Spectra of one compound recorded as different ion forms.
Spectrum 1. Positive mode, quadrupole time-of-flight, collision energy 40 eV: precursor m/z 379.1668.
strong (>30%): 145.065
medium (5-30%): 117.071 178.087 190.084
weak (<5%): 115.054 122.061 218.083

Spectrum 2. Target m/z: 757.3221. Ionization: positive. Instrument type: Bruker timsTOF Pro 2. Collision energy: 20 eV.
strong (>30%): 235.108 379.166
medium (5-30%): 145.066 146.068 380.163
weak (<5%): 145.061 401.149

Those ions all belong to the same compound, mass 378.1595 from 379.1668 as [M+H]+, 378.1574 from 757.3221 as [2M+H]+.
Formula: C22H22N2O4
Fragments: from the [M+H]+ precursor, 178.087 C10H12NO2+; 145.065 C10H9O+; 117.071 C9H9+
Name: N-[1-(1-benzofuran-2-yl)ethyl]-2-[3-(2-oxopyrrolidin-1-yl)phenoxy]acetamide
Smiles: CC(NC(=O)COc1cccc(N2CCCC2=O)c1)c1cc2ccccc2o1
